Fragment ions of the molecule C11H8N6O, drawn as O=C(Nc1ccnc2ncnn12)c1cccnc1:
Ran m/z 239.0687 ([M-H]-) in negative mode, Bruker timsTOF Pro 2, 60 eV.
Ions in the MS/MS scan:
- >30%: 65.0144 93.0205
- 5-30%: 66.0105 78.0361 82.0292 90.0096 92.0253 105.0324
